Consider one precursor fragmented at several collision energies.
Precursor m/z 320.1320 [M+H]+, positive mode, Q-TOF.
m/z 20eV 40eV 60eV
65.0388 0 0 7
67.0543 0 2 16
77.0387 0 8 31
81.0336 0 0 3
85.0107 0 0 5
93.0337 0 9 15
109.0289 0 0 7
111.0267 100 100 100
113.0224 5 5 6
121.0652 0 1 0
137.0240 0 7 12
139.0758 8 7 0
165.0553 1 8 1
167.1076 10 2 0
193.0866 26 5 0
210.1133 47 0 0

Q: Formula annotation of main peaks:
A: 210.1133 C11H16NO3+, 193.0866 C11H13O3+, 167.1076 C10H15O2+, 111.0267 C6H7S+, 77.0387 C6H5+
Q: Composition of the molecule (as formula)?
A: C17H21NO3S
Q: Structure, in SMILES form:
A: O(CC)c1cc(C(=O)NC(C)c2cccs2)ccc1OCC
